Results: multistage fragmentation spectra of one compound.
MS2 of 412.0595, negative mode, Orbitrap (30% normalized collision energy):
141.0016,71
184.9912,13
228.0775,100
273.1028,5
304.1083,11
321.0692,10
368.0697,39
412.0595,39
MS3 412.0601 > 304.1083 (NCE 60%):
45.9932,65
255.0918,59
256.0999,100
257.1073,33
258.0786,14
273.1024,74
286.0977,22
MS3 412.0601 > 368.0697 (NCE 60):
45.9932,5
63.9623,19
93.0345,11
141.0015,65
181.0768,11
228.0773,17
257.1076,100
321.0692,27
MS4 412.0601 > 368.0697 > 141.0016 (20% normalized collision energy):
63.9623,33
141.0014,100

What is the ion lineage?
C19H14N3O6S- -(CO2)-> C18H14N3O4S- -(C12H9N3O2)-> C6H5O2S-
- What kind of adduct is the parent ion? [M-H]-
- From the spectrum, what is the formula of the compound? C19H15N3O6S
- Compound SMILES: Cc1cc([N+](=O)[O-])c(NS(=O)(=O)c2cccc(C(=O)O)c2)cc1-c1cccnc1
- Name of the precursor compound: Alofanib
